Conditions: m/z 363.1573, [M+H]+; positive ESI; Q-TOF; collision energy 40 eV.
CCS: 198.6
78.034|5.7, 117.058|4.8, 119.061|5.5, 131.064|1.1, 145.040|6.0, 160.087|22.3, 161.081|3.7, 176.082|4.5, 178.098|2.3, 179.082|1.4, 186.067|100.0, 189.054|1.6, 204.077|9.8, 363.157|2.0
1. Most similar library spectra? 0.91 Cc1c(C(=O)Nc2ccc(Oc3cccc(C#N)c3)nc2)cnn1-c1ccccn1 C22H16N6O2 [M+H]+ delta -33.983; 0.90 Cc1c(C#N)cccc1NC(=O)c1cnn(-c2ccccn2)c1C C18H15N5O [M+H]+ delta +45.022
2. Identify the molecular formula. C19H18N6O2
3. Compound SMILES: c1(NC(=O)c2cnn(-c3ccccn3)c2C)ccc2oc(N(C)C)nc2c1
4. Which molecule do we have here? N-[2-(dimethylamino)-1,3-benzoxazol-5-yl]-5-methyl-1-(pyridin-2-yl)-1H-pyrazole-4-carboxamide
